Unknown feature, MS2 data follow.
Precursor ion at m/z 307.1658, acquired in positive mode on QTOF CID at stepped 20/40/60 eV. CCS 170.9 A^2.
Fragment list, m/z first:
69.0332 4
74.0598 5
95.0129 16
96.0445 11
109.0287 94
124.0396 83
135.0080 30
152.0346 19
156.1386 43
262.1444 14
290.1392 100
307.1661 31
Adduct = [M+H]+
Neutral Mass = 306.1580
Fragments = 290.1392 C16H20NO4+; 262.1444 C15H20NO3+; 156.1386 C9H18NO+; 152.0346 C7H6NO3+; 135.0080 C7H3O3+; 124.0396 C6H6NO2+; 109.0287 C6H5O2+; 95.0129 C5H3O2+
Neutral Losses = H3N (ammonia) to 290.1392; CH3NO (formamide (or NH3 + CO)) to 262.1444
Formula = C16H22N2O4
Smiles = C1COCC(C2CCC2)CN1C(=O)c1ccoc1CC(N)=O
